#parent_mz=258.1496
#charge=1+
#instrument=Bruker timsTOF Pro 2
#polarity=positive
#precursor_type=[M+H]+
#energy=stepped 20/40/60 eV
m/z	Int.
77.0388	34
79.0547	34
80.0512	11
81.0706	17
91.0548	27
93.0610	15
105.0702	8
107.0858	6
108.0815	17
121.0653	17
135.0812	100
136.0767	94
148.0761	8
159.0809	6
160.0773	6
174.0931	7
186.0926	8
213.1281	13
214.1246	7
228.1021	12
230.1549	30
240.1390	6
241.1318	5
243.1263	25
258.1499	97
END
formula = C16H19NO2
neutral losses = CH3 (a methyl radical) to 243.1263, CO (carbon monoxide) to 230.1549
diagnostic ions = 77.0388 = phenyl
groups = benzene ring
smiles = Cc1cc(C)cc(OCc2noc3c2CCCC3)c1
